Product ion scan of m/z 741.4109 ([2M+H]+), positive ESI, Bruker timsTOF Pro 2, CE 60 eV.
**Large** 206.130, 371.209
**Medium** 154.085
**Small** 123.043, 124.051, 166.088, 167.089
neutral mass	370.2005
formula	C20H26N4O3
fragments	371.209 C20H27N4O3+; 206.130 C11H16N3O+; 166.088 C9H12NO2+
smiles	Cn1cc(NC(=O)N2CCOc3cc(O)ccc3C2)c(C2CCCCC2)n1
